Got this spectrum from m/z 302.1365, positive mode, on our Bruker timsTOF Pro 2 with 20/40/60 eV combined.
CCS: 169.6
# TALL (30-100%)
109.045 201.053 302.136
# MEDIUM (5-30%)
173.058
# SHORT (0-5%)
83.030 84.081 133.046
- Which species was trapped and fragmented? [M+H]+
- MolecularFormula: C15H18F3NO2
- SMILES: c1cc(CCC(F)(F)F)ccc1C(=O)N1CCC(CO)C1
